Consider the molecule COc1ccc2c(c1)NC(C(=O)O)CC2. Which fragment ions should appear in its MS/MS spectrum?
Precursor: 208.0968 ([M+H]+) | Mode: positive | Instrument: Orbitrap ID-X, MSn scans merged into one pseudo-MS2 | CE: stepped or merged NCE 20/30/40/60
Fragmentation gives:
m [5 to 30%]: 136.0757 [C8H10NO+],208.0968 [C11H14NO3+],147.0678 [C9H9NO+],118.0651 [C8H8N+],131.0729 [C9H9N+],93.0572 [C6H7N+],130.0651 [C9H8N+] | s [over 30%]: 162.0913 [C10H12NO+]
